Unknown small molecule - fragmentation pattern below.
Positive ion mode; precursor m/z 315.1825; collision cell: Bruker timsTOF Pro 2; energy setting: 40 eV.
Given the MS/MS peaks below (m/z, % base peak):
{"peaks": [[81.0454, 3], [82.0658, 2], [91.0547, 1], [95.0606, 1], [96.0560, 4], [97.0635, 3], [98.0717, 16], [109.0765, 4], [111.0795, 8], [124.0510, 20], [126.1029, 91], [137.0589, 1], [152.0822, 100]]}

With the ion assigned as [M+H]+, the free molecule has mass 315.1825 - 1.0073 = 314.1752.
28 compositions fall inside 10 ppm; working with C17H22N4O2 (+3.0 ppm; RDBE 9).
Fragment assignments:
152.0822 C7H10N3O+, loss of C10H13NO
126.1029 C6H12N3+, loss of C11H11NO2
124.0510 C5H6N3O+, loss of C12H17NO
98.0717 C4H8N3+, loss of C13H15NO2
96.0560 C4H6N3+, loss of C13H17NO2
Suggested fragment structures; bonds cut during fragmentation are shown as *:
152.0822 *C(=O)Nc1cc(CC)nn1C
126.1029 *Nc1cc(CC)nn1C
124.0510 *C(=O)Nc1cc(*)nn1C
98.0717 *Nc1cc(*)nn1C
Identified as CCc1cc(NC(=O)NC2CCOC2c2ccccc2)n(C)n1 (molecular formula C17H22N4O2).
